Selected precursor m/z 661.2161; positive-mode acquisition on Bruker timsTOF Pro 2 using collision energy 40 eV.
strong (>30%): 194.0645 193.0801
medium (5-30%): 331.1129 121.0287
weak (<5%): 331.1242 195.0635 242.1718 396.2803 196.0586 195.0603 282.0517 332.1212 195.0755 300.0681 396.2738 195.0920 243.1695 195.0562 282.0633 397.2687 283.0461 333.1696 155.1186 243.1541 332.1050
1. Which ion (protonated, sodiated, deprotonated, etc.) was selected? [2M+H]+
2. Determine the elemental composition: C17H18N2O3S
3. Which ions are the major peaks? 194.0645 C10H12NOS+, 193.0801 C10H13N2S+, 121.0287 C7H5O2+
4. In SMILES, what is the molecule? c1ccc(C(=O)NC2CCC(=O)N(C)C2c2cccs2)cc1O
